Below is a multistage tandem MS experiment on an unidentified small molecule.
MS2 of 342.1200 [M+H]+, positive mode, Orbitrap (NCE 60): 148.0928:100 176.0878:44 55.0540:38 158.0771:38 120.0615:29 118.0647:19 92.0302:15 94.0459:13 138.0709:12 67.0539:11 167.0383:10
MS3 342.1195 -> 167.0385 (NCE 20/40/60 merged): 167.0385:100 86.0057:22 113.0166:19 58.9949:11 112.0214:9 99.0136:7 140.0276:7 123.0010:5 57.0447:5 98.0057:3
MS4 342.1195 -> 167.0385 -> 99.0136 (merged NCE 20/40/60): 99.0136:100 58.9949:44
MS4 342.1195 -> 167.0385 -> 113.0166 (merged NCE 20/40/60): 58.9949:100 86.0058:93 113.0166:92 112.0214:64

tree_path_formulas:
C14H18F2N5OS+ -(C8H11F2NO)-> C6H7N4S+ -(C2H2N2)-> C4H5N2S+
{"formula": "C14H17F2N5OS", "smiles": "[nH]1ncc(NC(=O)C2CCN(CC(F)F)CC2)c1-c1nccs1"}
